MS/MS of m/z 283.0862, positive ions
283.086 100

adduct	[M+H]+
formula	C11H14N4O3S
smiles	Cc1c(C(=O)NCCS(N)(=O)=O)ccc2cncn12
instrument	Orbitrap ID-X
collision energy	15% (normalized)
